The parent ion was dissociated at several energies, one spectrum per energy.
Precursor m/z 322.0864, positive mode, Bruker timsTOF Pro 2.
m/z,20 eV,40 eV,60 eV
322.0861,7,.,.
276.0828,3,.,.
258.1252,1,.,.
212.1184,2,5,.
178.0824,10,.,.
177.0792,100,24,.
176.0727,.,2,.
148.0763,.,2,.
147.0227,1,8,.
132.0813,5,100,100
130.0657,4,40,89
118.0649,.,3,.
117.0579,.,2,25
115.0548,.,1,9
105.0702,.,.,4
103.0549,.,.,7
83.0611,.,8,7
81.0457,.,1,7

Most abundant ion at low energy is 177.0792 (C10H11NO2+); at high energy it is 132.0813 (C9H10N+).
Give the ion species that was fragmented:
[M+H]+
Suggest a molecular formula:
C14H15N3O4S
Give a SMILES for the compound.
Cn1nccc1S(=O)(=O)N1CCC(C(=O)O)c2ccccc21
